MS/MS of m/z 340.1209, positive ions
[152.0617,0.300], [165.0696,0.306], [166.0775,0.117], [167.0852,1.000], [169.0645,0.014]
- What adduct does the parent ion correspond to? [M+H]+
- Possible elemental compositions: C19H18ClN3O (-0.6 ppm), C10H22N5O4PS (+1.8 ppm), C7H21ClF2N7O2P (-4.3 ppm); 32 CHNOPSFCl formulas within 5 ppm
- Composition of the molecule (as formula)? C19H18ClN3O
- Which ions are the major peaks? 167.0852 C13H11+, 166.0775 C13H10+, 165.0696 C13H9+
- Annotation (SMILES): Cc1c(Cl)c(C(=O)NC(c2ccccc2)c2ccccc2)nn1C
- Which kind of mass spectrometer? Orbitrap ID-X
- Collision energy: 60% (normalized)
